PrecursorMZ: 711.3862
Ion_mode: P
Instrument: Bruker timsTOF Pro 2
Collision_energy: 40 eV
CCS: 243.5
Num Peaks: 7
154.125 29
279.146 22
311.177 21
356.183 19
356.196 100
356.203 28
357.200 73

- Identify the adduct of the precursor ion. [2M+H]+
- State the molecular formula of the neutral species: C20H25N3O3
- Can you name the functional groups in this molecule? amide; nitrile; benzene ring; piperidine
- Elucidated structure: N#Cc1ccc(CCC(=O)N2CCC(C3CCC(C(N)=O)O3)CC2)cc1
